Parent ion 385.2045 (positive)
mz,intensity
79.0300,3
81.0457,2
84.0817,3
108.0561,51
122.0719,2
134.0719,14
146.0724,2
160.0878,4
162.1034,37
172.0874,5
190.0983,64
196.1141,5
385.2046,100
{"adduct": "[M+H]+", "formula": "C21H25FN4O2", "fragments": "196.1141 C11H15FNO+, 172.0874 C10H10N3+, 108.0561 C5H6N3+", "diagnostic_ions": "84.0817 = tetrahydropyridinium (piperidine type)", "rdbe": "11", "groups": "amide, benzene ring, piperidine, aryl fluoride", "smiles": "O=C(C1CCN(c2cnccn2)CC1)N1CCC(Oc2ccc(F)cc2)CC1", "name": "2-{4-[4-(4-fluorophenoxy)piperidine-1-carbonyl]piperidin-1-yl}pyrazine", "instrument": "Bruker timsTOF Pro 2", "collision_energy": "20/40/60 eV combined", "ccs": "198.1"}
